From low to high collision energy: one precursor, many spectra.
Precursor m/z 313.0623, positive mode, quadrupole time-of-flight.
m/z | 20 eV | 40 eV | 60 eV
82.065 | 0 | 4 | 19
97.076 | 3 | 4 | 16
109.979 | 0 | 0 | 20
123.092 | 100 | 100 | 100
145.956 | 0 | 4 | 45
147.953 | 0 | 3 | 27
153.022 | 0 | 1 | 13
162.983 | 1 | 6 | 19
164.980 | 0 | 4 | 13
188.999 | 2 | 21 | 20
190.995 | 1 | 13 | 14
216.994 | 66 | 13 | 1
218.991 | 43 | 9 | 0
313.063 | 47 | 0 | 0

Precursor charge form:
[M+H]+
Determine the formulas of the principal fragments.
216.994 C8H7Cl2N2O+; 188.999 C7H7Cl2N2+; 162.983 C5H5Cl2N2+; 153.022 C7H6ClN2+; 145.956 C5H2Cl2N+; 123.092 C7H11N2+; 109.979 C5HClN+; 97.076 C5H9N2+
Composition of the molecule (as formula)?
C13H14Cl2N4O
Top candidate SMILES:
Cc1cc(C)n(C(C)C(=O)Nc2cc(Cl)c(Cl)cn2)n1
Putative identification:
N-(4,5-dichloropyridin-2-yl)-2-(3,5-dimethyl-1H-pyrazol-1-yl)propanamide
